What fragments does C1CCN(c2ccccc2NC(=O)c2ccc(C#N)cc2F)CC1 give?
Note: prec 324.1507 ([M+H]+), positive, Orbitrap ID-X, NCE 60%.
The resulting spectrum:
'108.0680','36' [C6H8N2+];'118.0524','49' [C7H6N2+];'119.0602','179' [C7H7N2+];'130.0651','57' [C9H8N+]
'145.0759','49' [C9H9N2+];'147.0916','102' [C9H11N2+];'148.0192','490' [C8H3FNO+];'171.0917','999' [C11H11N2+]
'172.0995','87' [C11H12N2+];'173.1075','306' [C11H13N2+];'175.1231','109' [C11H15N2+];'176.1309','96' [C11H16N2+]
'250.0780','56' [C15H9FN3+]
